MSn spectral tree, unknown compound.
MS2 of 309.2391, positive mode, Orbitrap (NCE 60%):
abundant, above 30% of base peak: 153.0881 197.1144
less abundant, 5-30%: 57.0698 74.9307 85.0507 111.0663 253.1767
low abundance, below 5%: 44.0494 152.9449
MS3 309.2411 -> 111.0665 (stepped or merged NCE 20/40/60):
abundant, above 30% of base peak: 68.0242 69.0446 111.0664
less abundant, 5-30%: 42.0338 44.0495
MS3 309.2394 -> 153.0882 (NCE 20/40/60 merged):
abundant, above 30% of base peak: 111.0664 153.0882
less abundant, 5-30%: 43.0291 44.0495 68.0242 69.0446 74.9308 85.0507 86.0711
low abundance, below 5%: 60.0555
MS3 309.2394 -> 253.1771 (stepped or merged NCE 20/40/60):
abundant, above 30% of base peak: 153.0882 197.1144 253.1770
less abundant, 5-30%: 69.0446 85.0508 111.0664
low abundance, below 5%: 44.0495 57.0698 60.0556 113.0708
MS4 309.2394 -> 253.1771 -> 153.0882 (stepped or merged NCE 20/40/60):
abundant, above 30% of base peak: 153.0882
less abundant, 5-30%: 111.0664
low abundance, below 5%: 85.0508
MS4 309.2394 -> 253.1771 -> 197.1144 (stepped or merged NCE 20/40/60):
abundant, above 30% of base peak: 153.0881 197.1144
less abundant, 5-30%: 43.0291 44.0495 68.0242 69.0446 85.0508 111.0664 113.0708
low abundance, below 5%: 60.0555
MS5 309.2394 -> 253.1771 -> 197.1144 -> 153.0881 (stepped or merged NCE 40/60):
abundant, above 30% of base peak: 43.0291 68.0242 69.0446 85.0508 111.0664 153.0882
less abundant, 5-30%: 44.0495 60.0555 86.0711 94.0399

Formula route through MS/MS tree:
C15H29N6O+ -(C4H8)-> C11H21N6O+ -(C4H8)-> C7H13N6O+ -(C2H4O)-> C5H9N6+
adduct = [M+H]+
formula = C15H28N6O
smiles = CCC(C)Nc1nc(NC(C)(C)C)nc(N2CCOCC2)n1
